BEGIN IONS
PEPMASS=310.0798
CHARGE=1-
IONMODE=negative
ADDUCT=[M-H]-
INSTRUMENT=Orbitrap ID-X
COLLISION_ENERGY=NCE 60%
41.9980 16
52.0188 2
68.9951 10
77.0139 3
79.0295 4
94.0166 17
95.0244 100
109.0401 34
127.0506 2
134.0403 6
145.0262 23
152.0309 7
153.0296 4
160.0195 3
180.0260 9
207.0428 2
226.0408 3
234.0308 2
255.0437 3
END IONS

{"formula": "C14H12F3N3O2", "groups": "amide; methoxy; benzene ring; pyrimidine; trifluoromethyl", "name": "2-METHOXY-N-{[2-(TRIFLUOROMETHYL)PHENYL]METHYL}PYRIMIDINE-5-CARBOXAMIDE", "smiles": "COc1ncc(C(=O)NCc2ccccc2C(F)(F)F)cn1"}
